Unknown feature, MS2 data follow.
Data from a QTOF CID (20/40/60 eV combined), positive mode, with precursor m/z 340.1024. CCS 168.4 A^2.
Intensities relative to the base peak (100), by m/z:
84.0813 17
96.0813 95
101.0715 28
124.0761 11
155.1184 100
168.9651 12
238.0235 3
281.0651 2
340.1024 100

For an [M+H]+ ion, the uncharged species has mass 340.1024 - 1.0073 = 339.0951 Da.
The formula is C15H22BrN3O (+1.5 ppm, RDBE 6).
The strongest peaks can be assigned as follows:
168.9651 C7H6Br+, loss of C8H17N3O
155.1184 C8H15N2O+, loss of C7H8BrN
124.0761 C7H10NO+, loss of C8H13BrN2
101.0715 C4H9N2O+, loss of C11H14BrN
96.0813 C6H10N+, loss of C9H13BrN2O
84.0813 C5H10N+, loss of C10H13BrN2O; tetrahydropyridinium (piperidine type)
We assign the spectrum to 2-(4-{[(2-bromophenyl)methyl]amino}piperidin-1-yl)-N-methylacetamide, formula C15H22BrN3O, SMILES CNC(=O)CN1CCC(NCc2ccccc2Br)CC1.
